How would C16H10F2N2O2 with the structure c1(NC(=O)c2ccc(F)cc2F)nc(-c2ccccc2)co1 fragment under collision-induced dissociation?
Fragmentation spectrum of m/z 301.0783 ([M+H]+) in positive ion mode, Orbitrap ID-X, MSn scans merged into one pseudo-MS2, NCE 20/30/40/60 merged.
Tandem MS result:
{57.013 [35] | 63.023 [578] | 83.029 [68] | 91.054 [62] | 93.013 [32] | 111.024 [72] | 113.020 [70] | 116.049 [25] | 131.030 [196] | 141.015 [999] | 141.026 [341] | 162.055 [79] | 301.078 [318]}
